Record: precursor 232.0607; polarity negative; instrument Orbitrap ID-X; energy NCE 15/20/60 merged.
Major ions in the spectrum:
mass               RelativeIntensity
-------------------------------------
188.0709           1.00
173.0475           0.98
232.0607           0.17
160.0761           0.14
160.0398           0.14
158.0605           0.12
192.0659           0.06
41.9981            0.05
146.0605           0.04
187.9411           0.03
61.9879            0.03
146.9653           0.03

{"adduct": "[M-H]-", "neutral_mass": "233.0688", "candidate_formulas": "C7H12ClN5O2 (+0.1 ppm), C6H12N5O3P (+0.9 ppm), C12H11NO4 (-3.6 ppm); 6 CHNOPSFCl formulas within 5 ppm", "formula": "C12H11NO4", "fragments": "188.0709 C11H10NO2-; 173.0475 C10H7NO2-; 160.0761 C10H10NO-; 160.0398 C9H6NO2-; 158.0605 C10H8NO-", "neutral_losses": "CO2 (carbon dioxide) to 188.0709", "diagnostic_ions": "41.9981 = cyanate", "rdbe": "8", "smiles": "O=C1c2ccc(C)cc2C(=O)N1C(C)C(=O)O"}
